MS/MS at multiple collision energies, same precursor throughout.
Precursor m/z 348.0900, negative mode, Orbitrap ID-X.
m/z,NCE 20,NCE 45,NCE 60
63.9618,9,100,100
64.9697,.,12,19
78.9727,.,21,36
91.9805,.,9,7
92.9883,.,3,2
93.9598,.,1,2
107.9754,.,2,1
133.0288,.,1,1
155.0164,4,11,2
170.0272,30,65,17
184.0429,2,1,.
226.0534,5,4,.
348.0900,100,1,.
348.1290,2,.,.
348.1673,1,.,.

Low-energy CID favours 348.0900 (C17H18NO5S-), whereas high-energy CID favours 63.9618 (O2S-).
Adduct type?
[M-H]-
Empirical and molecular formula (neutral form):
C17H19NO5S
Inferred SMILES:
CC(O)(CNS(=O)(=O)Cc1ccccc1)c1ccc2c(c1)OCO2
